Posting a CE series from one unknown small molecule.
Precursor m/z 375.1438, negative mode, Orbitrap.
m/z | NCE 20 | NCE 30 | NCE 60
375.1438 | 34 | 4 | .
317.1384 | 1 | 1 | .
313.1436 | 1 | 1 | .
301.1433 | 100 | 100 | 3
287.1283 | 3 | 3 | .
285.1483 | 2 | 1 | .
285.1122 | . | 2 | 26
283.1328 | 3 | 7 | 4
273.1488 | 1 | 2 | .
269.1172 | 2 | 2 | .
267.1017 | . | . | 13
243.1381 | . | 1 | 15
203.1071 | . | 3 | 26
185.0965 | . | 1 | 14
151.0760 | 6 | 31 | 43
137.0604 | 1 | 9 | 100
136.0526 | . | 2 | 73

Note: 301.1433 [C18H21O4-] is the top peak at low CE, replaced by 137.0604 [C8H9O2-] once the energy is high.
Q: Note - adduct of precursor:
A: [M-H]-
Q: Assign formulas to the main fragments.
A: 301.1433 C18H21O4-, 285.1122 C17H17O4-, 267.1017 C17H15O3-, 243.1381 C16H19O2-, 203.1071 C13H15O2-, 185.0965 C13H13O-, 151.0760 C9H11O2-, 137.0604 C8H9O2-
Q: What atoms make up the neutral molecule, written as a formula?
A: C20H24O7
Q: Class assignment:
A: Prenol lipids / Terpene lactones
Q: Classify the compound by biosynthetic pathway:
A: Terpenoids > Triterpenoids
Q: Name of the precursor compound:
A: Ailanthone
Q: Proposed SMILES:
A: C=C1C(O)C2(O)OCC34C(CC5C(C)=CC(=O)C(O)C5(C)C23)OC(=O)CC14
Q: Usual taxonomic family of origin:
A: Simaroubaceae
